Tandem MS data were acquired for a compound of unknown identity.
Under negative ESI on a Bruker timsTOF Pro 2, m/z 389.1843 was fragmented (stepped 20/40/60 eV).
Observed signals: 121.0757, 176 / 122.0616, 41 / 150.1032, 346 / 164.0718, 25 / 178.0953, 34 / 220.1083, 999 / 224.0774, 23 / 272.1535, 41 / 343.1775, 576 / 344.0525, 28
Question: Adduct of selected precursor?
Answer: [M+HCOO]-
Question: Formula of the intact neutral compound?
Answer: C18H24N4O3
Question: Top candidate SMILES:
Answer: Cc1ccn(CC(C)(O)C(=O)N2CCC(c3ncc[nH]3)CC2)c(=O)c1
